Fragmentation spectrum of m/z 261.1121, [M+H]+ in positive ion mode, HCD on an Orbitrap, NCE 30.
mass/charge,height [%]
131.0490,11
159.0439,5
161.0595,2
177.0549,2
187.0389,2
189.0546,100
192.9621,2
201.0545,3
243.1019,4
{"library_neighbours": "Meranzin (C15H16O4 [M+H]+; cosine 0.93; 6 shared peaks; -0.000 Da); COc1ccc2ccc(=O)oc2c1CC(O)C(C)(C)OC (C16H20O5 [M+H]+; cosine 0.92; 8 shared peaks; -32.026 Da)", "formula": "C15H16O4", "precursor_ion": "C15H17O4+", "fragments": "243.1019 C15H15O3+; 189.0546 C11H9O3+; 159.0439 C10H7O2+; 131.0490 C9H7O+", "rdbe": "8", "np_class": "Shikimates and Phenylpropanoids / Coumarins / Simple coumarins", "smiles": "c12ccc(OC)c(CC(=O)C(C)C)c1oc(=O)cc2", "name": "Isomeranzin", "main_family": "Rutaceae"}
